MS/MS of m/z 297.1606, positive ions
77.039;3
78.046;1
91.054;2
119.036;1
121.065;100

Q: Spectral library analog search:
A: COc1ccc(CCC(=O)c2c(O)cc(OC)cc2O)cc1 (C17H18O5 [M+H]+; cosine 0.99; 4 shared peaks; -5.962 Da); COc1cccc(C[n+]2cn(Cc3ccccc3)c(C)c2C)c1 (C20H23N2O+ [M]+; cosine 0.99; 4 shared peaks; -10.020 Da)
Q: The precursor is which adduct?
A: [M+H]+
Q: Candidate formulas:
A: C12H26Cl2N4 (-0.4 ppm), C18H20N2O2 (+2.9 ppm), C10H24N4O4S (+5.1 ppm), C11H17FN8O (+8.1 ppm); 23 CHNOPSFCl formulas within 10 ppm
Q: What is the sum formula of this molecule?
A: C18H20N2O2
Q: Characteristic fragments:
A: 121.065 = methoxybenzyl, 91.054 = benzyl/tropylium, 77.039 = phenyl
Q: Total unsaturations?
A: 10
Q: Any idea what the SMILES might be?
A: C=CCNC(=O)c1ccc(NCc2ccc(OC)cc2)cc1
Q: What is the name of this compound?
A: 4-{[(4-methoxyphenyl)methyl]amino}-N-(prop-2-en-1-yl)benzamide
Q: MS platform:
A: Bruker timsTOF Pro 2
Q: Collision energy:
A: 40 eV
Q: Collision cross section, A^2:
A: 180.1
